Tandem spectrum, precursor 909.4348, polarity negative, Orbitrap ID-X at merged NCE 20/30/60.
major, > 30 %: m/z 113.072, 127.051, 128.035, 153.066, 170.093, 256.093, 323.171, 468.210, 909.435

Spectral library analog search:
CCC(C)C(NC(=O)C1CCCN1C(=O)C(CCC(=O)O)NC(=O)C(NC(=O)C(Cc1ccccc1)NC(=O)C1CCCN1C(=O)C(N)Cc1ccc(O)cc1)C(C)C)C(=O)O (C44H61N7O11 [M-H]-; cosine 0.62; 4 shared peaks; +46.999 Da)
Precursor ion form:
[M-H]-
So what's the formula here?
C39H62N10O15
Annotated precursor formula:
C39H61N10O15-
Assigned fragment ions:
468.210 C20H30N5O8-, 256.093 C10H14N3O5-, 128.035 C5H6NO3-, 127.051 C5H7N2O2-
How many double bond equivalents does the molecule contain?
14
Present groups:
carboxylic acid, amide, alcohol, primary amine, pyrrolidine
Connectivity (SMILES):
CC(=O)NC(CCCCN)C(=O)N1CCCC1C(=O)NC(CO)C(=O)NC(CO)C(=O)N1CCCC1C(=O)N1CCCC1C(=O)NC(CCC(=O)O)C(=O)NC(CCC(N)=O)C(=O)O
